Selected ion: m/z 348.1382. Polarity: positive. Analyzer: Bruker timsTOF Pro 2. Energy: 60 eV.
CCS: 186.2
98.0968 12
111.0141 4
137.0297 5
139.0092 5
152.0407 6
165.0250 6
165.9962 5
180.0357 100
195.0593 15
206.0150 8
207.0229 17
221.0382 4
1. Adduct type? [M+H]+
2. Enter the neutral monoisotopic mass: 347.1304
3. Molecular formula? C17H21N3O3S
4. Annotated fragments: 221.0382 C10H9N2O2S+, 206.0150 C9H6N2O2S+, 195.0593 C9H11N2OS+, 180.0357 C8H8N2OS+, 165.0250 C8H7NOS+, 152.0407 C7H8N2S+, 137.0297 C7H7NS+, 98.0968 C6H12N+
5. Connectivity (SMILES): O(C)c1cc2nc(C)sc2cc1NC(=O)CN1CCCCCC1=O
